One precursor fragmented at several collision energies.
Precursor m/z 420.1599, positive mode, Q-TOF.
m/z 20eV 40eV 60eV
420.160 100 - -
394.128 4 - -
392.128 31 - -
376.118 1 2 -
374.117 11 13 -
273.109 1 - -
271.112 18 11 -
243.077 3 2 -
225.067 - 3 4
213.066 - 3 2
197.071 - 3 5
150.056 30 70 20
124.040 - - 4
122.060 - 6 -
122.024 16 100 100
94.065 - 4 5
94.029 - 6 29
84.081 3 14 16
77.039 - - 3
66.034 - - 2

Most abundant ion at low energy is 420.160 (C20H26N3O5S+); at high energy it is 122.024 (C6H4NO2+).
ADDUCT: [M+H]+
FORMULA: C20H25N3O5S
SMILES: CCOc1ncccc1C(=O)Nc1ccc(OC)c(S(=O)(=O)N2CCCCC2)c1
